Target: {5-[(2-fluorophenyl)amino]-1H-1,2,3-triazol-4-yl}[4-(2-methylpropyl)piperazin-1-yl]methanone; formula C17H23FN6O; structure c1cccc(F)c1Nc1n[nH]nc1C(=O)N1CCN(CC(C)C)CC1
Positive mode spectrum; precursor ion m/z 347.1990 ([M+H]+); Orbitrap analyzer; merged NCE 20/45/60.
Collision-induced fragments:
x 57.0698 | abundance 8
x 87.0916 | abundance 6
x 143.1543 | abundance 9
x 149.0509 | abundance 22
x 150.0349 | abundance 15
x 177.0460 | abundance 12
x 179.0616 | abundance 9
x 205.0522 | abundance 13
x 236.1507 | abundance 8
x 248.0944 | abundance 30
x 304.1572 | abundance 12
x 347.1985 | abundance 100
